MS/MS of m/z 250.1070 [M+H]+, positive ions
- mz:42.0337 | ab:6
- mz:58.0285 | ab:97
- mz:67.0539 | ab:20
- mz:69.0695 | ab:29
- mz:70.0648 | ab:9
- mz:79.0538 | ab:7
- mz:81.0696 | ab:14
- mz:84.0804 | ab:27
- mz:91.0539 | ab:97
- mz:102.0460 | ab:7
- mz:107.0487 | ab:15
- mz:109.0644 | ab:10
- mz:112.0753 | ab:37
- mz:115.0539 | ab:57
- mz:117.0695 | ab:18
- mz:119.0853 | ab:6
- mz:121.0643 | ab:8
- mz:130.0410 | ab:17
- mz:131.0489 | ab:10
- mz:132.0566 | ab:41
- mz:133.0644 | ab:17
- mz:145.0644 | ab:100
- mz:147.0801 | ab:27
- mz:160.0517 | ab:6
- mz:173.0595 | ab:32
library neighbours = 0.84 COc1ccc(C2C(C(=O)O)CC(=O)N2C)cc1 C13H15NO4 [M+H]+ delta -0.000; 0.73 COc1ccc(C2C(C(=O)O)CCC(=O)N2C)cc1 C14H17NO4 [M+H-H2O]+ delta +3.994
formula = C13H15NO4
fragments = 145.0644 C10H9O+; 132.0566 C9H8O+; 115.0539 C9H7+; 91.0539 C7H7+; 58.0285 C2H4NO+
smiles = COc1cccc(C2C(C(=O)O)CC(=O)N2C)c1
instrument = Orbitrap ID-X
collision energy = NCE 60
